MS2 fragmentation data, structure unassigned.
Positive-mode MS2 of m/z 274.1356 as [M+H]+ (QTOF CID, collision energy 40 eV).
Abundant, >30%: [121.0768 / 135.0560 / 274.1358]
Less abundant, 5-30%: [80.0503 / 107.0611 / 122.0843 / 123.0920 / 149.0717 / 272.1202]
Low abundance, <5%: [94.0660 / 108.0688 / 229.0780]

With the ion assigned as [M+H]+, the free molecule has mass 274.1356 - 1.0073 = 273.1283.
Candidates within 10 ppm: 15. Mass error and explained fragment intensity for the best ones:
C12H17F2N3O2 -2.0 ppm, 89%
C15H16FN3O +2.1 ppm, 96%
C10H19N5O2S +8.7 ppm, 89%
The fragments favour C15H16FN3O (+2.1 ppm; RDBE 9).
Fragment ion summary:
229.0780 C13H10FN2O+, loss of dimethylamine or ethylamine (C2H7N)
149.0717 C8H9N2O+, loss of C7H8FN
135.0560 C7H7N2O+, loss of C8H10FN
123.0920 C7H11N2+, loss of C8H6FNO
122.0843 C7H10N2+, loss of C8H7FNO
Bond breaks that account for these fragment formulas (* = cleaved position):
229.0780 *c1ccc(C(=O)Nc2cc(F)ccc2C)cn1
149.0717 *C(=O)c1ccc(N(C)C)nc1
123.0920 *c1ccc(N(C)C)nc1
122.0843 *c1ccc(N(C)C)nc1
Hence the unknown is c1cc(F)cc(NC(=O)c2ccc(N(C)C)nc2)c1C, corresponding to C15H16FN3O.
